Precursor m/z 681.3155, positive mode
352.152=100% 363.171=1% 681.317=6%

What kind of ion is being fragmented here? [2M+Na]+
From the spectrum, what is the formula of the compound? C19H23NO4
Instrument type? Bruker timsTOF Pro 2
Which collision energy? 20 eV
Collision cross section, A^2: 267.6
